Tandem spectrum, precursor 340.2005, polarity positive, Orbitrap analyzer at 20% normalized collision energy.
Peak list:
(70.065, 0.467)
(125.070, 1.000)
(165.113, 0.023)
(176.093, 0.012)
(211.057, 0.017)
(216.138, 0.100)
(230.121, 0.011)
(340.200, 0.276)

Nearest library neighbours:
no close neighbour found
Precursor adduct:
[M+H]+
Formula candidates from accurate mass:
C13H22FN9O (+0.3 ppm), C13H30FN5S2 (+1.6 ppm), C17H29ClF3N (-2.5 ppm), C20H25N3O2 (-4.3 ppm); 15 CHNOPSFCl formulas within 5 ppm
Neutral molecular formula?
C20H25N3O2
Write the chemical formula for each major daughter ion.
216.138 C14H18NO+; 125.070 C6H9N2O+; 70.065 C4H8N+
Suggested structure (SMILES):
Cc1cccc(CCC(=O)N2CCC(Oc3cc(C)nc(C)n3)C2)c1
